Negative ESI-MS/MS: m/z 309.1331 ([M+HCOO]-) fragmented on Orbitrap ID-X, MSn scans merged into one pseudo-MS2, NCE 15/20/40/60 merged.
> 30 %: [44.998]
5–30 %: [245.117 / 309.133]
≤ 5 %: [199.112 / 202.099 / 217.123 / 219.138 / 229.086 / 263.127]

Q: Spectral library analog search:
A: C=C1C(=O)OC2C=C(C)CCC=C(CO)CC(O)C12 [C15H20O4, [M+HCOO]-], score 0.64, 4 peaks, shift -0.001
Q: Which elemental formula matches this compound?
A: C15H20O4
Q: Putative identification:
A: 3a-hydroxy-3,5a,9-trimethyl-3,4,5,6,7,9b-hexahydrobenzo[g][1]benzofuran-2,8-dione
Q: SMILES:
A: O=C1OC2C3=C(C)C(=O)CCC3(C)CCC2(O)C1C
